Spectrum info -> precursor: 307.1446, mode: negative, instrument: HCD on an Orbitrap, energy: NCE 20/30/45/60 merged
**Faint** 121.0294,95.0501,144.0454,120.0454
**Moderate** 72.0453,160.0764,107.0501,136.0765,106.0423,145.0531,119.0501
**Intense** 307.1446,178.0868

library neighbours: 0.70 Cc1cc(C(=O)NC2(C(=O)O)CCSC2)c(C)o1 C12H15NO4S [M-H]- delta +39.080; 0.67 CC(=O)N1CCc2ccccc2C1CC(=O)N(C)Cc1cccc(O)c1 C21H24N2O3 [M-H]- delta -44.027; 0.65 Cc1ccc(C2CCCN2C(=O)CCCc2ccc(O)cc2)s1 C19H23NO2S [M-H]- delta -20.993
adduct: [M-H]-
candidate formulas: C14H21ClN6 (+0.8 ppm), C19H20N2O2 (-2.0 ppm), C14H20F4N2O (+2.3 ppm), C14H23F3N2S (-5.0 ppm); 13 CHNOPSFCl formulas within 5 ppm
formula: C19H20N2O2
precursor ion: C19H19N2O2-
fragments: 178.0868 C10H12NO2-; 160.0764 C10H10NO-; 136.0765 C8H10NO-; 107.0501 C7H7O-; 72.0453 C3H6NO-
smiles: CN(Cc1cccc(O)c1)C(=O)CCc1c[nH]c2ccccc12
